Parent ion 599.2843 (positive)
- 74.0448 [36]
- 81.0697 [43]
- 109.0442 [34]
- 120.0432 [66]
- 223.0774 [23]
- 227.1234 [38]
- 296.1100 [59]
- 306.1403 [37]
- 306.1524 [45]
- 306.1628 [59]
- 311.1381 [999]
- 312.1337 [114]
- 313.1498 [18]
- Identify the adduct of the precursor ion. [2M+Na]+
- Formula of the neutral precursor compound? C16H20N2O3
- Annotated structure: c1cc(OC)c(CCNC(=O)NCc2ccco2)cc1C
- MS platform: Bruker timsTOF Pro 2
- CE: 60 eV
- Collision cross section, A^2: 235.0
